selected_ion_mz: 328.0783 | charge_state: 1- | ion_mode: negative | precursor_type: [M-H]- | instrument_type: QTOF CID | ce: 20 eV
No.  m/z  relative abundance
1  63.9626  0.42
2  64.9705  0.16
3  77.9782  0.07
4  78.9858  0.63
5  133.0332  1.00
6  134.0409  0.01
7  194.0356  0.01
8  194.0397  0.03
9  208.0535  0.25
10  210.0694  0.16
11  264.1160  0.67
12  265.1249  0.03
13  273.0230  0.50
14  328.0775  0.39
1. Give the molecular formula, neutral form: C15H20ClNO3S
2. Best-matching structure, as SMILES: CC=CCS(=O)(=O)CC(=O)NC(CC)c1ccc(Cl)cc1
